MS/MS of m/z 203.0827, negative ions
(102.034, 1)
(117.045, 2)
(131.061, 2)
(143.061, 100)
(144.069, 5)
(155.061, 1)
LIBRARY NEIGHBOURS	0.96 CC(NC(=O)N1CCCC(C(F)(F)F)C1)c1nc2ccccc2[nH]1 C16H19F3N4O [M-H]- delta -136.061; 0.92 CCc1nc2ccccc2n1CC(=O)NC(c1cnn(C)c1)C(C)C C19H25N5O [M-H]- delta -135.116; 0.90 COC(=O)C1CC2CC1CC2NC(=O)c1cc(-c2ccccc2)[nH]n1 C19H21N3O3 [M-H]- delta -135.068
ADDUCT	[M-H]-
NEUTRAL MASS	204.0899
FORMULA	C11H12N2O2
SMILES	CCc1nc2ccccc2n1CC(=O)O
INSTRUMENT	Orbitrap ID-X
COLLISION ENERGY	NCE 60%
